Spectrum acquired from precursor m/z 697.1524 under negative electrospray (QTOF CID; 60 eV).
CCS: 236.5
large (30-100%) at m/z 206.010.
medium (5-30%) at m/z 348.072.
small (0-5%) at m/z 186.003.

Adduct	[2M-H]-
Neutral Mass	349.0796
Formula	C14H17F2NO5S
Precursor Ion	C28H33F4N2O10S2-
Smiles	Cc1ccc(S(=O)(=O)NCC2(C(=O)O)CCOCC2)c(F)c1F
